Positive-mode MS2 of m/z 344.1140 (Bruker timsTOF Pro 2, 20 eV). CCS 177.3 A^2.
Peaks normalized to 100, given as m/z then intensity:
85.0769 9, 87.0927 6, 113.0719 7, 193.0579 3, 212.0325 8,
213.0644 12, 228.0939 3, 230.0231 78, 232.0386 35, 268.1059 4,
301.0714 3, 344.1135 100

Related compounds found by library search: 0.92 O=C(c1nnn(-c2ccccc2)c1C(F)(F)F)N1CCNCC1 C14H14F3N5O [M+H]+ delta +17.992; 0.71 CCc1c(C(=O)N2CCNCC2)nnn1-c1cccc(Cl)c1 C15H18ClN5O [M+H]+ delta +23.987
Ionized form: [M+H]+
Formula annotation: C14H13F4N5O
Can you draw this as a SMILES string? O=C(c1nnn(-c2ccccc2F)c1C(F)(F)F)N1CCNCC1
